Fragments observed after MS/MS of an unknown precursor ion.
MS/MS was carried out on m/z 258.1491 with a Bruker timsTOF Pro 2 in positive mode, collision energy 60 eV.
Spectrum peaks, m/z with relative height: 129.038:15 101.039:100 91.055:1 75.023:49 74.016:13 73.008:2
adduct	[M+H]+
formula	C16H19NO2
smiles	C#Cc1ccc(C(=O)N2CCCC2C(O)CC)cc1
